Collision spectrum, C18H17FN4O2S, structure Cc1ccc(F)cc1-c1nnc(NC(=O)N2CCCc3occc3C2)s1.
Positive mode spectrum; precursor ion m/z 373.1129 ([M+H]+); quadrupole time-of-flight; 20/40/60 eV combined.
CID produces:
91.055 7 C7H7+
95.050 13 C6H7O+
108.081 8 C7H10N+
110.097 9 C7H12N+
121.065 7 C8H9O+
135.048 9
136.055 16
136.076 42 C8H10NO+
138.092 52 C8H12NO+
164.071 24 C9H10NO2+
236.029 100 C10H7FN3OS+
373.114 55 C18H18FN4O2S+
Collision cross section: 188.4
